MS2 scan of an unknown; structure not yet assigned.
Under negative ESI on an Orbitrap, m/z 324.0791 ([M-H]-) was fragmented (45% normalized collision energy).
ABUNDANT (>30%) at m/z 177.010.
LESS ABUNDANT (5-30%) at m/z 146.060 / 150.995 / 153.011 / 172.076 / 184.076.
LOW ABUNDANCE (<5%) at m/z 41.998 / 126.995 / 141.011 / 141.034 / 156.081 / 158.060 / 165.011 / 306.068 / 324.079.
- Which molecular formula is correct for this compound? C19H16ClNO2
- Structural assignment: Cc1cccc(C)c1NC(=O)C1=Cc2cc(Cl)ccc2OC=C1
